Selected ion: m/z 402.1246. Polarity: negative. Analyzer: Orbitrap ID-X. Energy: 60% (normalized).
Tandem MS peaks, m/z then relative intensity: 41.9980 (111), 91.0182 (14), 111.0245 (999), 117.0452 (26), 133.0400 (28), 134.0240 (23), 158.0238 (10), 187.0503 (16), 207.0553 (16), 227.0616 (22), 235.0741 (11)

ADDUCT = [M-H]-
CANDIDATE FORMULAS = C20H23Cl2N5 (-2.9 ppm), C13H28Cl2N5O3P (+3.0 ppm), C23H18FN3O3 (-3.3 ppm), C17H32Cl2FNS2 (-4.6 ppm); 72 CHNOPSFCl formulas within 5 ppm
FORMULA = C23H18FN3O3
FRAGMENTS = 41.9980 CNO-
DIAGNOSTIC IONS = 41.9980 = cyanate
GROUPS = amide; benzene ring; aryl fluoride
SMILES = CC(Oc1ccccc1F)C(=O)Nc1ccc(-c2nc(-c3ccccc3)no2)cc1
